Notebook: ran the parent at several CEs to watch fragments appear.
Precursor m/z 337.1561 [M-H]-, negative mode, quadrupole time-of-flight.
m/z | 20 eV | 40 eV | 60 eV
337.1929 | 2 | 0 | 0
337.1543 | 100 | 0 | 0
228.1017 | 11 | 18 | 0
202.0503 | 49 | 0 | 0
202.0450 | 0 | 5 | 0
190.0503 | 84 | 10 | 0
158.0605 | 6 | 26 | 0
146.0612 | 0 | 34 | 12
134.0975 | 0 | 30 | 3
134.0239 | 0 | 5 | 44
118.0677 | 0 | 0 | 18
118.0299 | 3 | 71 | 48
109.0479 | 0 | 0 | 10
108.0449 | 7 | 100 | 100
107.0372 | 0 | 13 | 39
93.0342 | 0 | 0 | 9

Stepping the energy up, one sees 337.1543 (C20H21N2O3-) lose its lead to 108.0449 (C6H6NO-).
Which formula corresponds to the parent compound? C20H22N2O3. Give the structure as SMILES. CC(C)c1cccc(N2CC(C(=O)Nc3ccccc3O)CC2=O)c1.
